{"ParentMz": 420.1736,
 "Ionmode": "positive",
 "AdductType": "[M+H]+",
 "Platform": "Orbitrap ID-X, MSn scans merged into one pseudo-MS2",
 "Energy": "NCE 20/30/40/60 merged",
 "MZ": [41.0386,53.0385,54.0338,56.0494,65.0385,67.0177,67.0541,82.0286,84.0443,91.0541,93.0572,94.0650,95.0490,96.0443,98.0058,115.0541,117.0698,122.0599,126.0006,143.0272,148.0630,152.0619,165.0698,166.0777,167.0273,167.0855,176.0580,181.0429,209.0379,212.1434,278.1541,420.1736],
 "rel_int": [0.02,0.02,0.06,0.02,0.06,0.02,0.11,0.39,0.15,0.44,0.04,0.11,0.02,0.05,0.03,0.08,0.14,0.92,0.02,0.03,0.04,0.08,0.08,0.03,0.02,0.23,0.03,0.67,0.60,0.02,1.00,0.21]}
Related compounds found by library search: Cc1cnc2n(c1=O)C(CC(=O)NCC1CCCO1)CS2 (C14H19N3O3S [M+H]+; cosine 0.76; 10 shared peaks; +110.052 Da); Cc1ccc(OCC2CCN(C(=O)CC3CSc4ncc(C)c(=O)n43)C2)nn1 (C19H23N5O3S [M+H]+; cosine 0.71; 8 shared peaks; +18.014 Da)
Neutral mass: 419.1667
Which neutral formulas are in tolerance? C24H25N3O2S (-1.0 ppm), C21H23F2N3O4 (+1.6 ppm), C19H28F3N3S2 (-3.2 ppm), C14H26N7O6P (-4.5 ppm); 73 CHNOPSFCl formulas within 5 ppm
MolecularFormula: C24H25N3O2S
Annotate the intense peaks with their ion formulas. 278.1541 C19H20NO+; 209.0379 C9H9N2O2S+; 181.0429 C8H9N2OS+; 167.0855 C13H11+; 117.0698 C9H9+; 91.0541 C7H7+; 84.0443 C4H6NO+; 82.0286 C4H4NO+
Give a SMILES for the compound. Cc1cnc2n(c1=O)C(CC(=O)NCCC(c1ccccc1)c1ccccc1)CS2
